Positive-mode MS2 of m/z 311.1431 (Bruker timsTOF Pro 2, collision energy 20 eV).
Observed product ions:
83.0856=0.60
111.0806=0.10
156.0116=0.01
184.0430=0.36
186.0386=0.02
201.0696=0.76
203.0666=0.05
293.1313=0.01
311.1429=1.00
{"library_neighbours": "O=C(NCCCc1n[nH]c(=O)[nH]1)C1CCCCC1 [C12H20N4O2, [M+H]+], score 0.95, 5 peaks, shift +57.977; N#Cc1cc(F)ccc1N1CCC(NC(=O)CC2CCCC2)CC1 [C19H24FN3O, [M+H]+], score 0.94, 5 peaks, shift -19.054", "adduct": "[M+H]+", "formula": "C15H22N2O3S", "precursor_ion": "C15H23N2O3S+", "smiles": "CCOC(=O)c1sc(CNC(=O)C2CCCCC2)nc1C"}
